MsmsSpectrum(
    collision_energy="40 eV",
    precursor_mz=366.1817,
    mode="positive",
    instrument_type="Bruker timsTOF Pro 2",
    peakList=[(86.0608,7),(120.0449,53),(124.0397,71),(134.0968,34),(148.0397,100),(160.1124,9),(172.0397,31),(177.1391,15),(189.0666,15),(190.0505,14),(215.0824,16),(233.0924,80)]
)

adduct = [M+H]+
formula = C21H23N3O3
fragments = 233.0924 C12H13N2O3+; 215.0824 C12H11N2O2+; 189.0666 C10H9N2O2+; 172.0397 C10H6NO2+; 148.0397 C8H6NO2+; 134.0968 C9H12N+; 124.0397 C6H6NO2+; 120.0449 C7H6NO+
smiles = CN1CCN(C(=O)CC2Oc3ccccc3NC2=O)C(c2ccccc2)C1
name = 2-[2-(4-methyl-2-phenylpiperazin-1-yl)-2-oxoethyl]-3,4-dihydro-2H-1,4-benzoxazin-3-one
